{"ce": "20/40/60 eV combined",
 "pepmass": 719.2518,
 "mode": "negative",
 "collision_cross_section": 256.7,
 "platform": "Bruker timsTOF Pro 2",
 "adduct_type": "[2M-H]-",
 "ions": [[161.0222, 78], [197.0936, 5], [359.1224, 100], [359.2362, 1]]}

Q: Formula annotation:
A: C16H19F3N2O4
Q: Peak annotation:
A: 359.1224 C16H18F3N2O4-; 197.0936 C9H13N2O3-; 161.0222 C7H4F3O-
Q: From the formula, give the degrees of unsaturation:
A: 7
Q: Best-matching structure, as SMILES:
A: O=C(CN1CCCC1C(=O)O)NCCOc1ccc(C(F)(F)F)cc1
